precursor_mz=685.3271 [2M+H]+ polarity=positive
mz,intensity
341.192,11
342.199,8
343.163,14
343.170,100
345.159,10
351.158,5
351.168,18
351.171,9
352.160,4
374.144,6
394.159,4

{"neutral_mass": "342.1613", "formula": "C16H26N2O4S", "instrument": "Bruker timsTOF Pro 2", "collision_energy": "20 eV"}
